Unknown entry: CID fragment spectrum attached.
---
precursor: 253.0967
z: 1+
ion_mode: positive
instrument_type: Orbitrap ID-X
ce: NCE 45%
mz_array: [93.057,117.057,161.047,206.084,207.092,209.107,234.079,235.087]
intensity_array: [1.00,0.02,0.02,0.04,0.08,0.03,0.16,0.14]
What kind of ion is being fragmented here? [M+H]+. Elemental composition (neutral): C15H12N2O2. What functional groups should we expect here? carboxylic acid; benzene ring; pyridine; indole. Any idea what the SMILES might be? O=C(O)c1cc2ccccc2n1Cc1ccncc1.
